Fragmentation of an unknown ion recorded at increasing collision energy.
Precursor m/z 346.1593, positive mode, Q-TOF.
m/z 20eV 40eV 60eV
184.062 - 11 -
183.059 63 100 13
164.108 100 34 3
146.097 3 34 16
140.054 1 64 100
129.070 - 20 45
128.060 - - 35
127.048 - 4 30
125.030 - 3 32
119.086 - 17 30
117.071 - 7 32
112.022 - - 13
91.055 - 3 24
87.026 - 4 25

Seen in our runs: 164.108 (C10H14NO+) tops the low-energy scan, 140.054 (C7H10NS+) tops the high-energy scan.
ADDUCT	[M+H]+
FRAGMENTS	183.059 C8H11N2OS+; 164.108 C10H14NO+; 146.097 C10H12N+; 140.054 C7H10NS+; 129.070 C10H9+; 125.030 C6H7NS+; 119.086 C9H11+; 117.071 C9H9+
FORMULA	C18H23N3O2S
SMILES	CCc1cnc(CCNC(=O)N2CCc3ccccc3C2CO)s1
